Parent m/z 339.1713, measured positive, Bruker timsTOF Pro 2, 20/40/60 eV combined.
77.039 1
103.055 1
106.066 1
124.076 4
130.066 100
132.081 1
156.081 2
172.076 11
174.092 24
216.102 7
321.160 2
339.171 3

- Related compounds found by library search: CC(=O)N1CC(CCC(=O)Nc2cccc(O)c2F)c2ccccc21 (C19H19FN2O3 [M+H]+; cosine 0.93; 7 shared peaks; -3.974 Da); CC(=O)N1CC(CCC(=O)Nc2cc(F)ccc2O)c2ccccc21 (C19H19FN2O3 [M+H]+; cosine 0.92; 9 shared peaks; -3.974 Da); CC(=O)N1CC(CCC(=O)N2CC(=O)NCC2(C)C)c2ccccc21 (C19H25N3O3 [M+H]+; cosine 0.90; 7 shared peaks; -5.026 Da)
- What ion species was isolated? [M+H]+
- Computed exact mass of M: 338.1630
- What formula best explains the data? C20H22N2O3
- Ring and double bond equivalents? 11
- Tentative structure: Oc1ccc(C)cc1NC(=O)CCC1CN(C(C)=O)c2ccccc21
